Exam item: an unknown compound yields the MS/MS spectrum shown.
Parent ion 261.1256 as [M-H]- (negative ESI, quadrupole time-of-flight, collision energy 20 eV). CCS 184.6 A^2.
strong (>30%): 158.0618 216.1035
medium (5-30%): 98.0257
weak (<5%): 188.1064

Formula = C14H18N2O3
Smiles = Cc1cccc(C)c1C(=O)N1CCC(O)(C(N)=O)C1
